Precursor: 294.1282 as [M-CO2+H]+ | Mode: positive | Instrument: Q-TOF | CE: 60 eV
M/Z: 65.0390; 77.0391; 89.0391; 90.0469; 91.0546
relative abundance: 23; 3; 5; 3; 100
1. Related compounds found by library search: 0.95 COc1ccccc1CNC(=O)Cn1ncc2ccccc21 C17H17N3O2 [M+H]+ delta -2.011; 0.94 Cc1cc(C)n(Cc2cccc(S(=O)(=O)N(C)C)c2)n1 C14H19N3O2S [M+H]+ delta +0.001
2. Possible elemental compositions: C11H18F2N5O3P (-2.3 ppm), C15H19N3O4S (+3.3 ppm), C12H23N3O4S2 (-6.7 ppm), C15H22ClF2NOS (+8.6 ppm); 69 CHNOPSFCl formulas within 10 ppm
3. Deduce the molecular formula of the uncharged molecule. C15H19N3O4S
4. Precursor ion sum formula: C14H20N3O2S+
5. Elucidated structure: CC(C)Cn1cnc(S(=O)(=O)Nc2cccc(CC(=O)O)c2)c1
